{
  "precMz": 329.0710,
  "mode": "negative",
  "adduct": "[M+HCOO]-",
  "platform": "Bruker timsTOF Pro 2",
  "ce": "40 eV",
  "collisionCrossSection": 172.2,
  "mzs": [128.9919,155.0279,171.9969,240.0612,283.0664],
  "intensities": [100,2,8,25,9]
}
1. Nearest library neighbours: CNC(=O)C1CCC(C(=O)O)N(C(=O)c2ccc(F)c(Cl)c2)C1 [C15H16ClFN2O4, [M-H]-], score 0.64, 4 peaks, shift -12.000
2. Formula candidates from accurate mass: C13H14ClFN2O2 (0.0 ppm), C10H15ClF2N2O3 (-4.0 ppm), C11H18F2O2S2 (+4.1 ppm); 37 CHNOPSFCl formulas within 10 ppm
3. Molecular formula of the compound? C13H14ClFN2O2
4. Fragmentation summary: 283.0664 C13H13ClFN2O2-; 240.0612 C12H12ClFNO-; 171.9969 C7H4ClFNO-; 128.9919 C6H3ClF-
5. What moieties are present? amide; benzene ring; pyrrolidine; aryl fluoride; aryl chloride
6. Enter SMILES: C(=O)(c1ccc(Cl)c(F)c1)N1CC(C)C(C(N)=O)C1
